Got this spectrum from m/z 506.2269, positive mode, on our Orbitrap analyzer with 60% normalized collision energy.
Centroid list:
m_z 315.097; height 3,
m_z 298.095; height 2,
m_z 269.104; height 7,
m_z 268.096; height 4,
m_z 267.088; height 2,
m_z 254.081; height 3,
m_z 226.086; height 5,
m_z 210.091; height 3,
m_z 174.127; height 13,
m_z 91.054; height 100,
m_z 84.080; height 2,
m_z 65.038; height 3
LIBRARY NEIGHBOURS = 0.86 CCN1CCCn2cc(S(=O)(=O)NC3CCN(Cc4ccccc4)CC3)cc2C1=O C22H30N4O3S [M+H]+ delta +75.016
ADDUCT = [M+H]+
CANDIDATE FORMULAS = C27H26F3N7 (-1.1 ppm), C17H32F4N7O4P (+1.3 ppm), C16H37ClFN9O2S2 (+2.4 ppm), C28H31N3O6 (-3.3 ppm), C20H40FNO8S2 (+3.3 ppm); 131 CHNOPSFCl formulas within 5 ppm
FORMULA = C28H31N3O6
PRECURSOR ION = C28H32N3O6+
GROUPS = ester, methoxy, tertiary amine, nitro, benzene ring, piperidine
NAME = Benidipine
SMILES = COC(=O)C1=C(C)NC(C)=C(C(=O)OC2CCCN(Cc3ccccc3)C2)C1c1cccc([N+](=O)[O-])c1
